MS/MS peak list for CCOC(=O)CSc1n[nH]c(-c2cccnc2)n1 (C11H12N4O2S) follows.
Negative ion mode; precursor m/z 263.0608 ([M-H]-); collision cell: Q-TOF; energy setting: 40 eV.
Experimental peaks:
84.987 (273) = C2HN2S- / 112.981 (39) / 117.044 (27) / 120.998 (307) / 145.051 (89) = C7H5N4- / 148.009 (999) / 156.043 (26) / 157.052 (63) / 161.017 (240) / 176.015 (328) / 189.024 (947) = C8H5N4S- / 217.020 (207) = C9H5N4OS-
